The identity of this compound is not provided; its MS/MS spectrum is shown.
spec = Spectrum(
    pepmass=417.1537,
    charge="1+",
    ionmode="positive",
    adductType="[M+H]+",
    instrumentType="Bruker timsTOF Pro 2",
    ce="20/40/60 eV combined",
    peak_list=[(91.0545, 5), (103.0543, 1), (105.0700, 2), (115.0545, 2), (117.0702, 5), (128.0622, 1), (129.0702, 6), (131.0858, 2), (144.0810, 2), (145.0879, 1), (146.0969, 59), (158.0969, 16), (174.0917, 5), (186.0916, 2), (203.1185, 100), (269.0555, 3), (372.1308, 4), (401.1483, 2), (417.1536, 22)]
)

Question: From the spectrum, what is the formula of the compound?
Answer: C21H19F3N4O2
Question: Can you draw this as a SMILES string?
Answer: NC(=O)C1(c2ccccc2)CCN(Cc2nc(-c3cccc(C(F)(F)F)c3)no2)C1
Question: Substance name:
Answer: 3-phenyl-1-({3-[3-(trifluoromethyl)phenyl]-1,2,4-oxadiazol-5-yl}methyl)pyrrolidine-3-carboxamide
